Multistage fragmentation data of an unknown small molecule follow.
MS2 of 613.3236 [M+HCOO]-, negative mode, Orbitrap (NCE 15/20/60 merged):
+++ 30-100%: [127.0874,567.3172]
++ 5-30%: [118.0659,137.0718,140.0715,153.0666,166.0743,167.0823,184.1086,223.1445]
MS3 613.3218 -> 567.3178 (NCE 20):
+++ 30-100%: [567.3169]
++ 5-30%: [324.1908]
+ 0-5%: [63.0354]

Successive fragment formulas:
C32H45N4O8- -(CH2O2)-> C31H43N4O6-
Q: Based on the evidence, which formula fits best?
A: C31H44N4O6
Q: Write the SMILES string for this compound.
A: CC(C)CC1NC(=O)C(Cc2ccccc2)NC(=O)C(CCCCCC(=O)C2CO2)NC(=O)C2CCCCN2C1=O
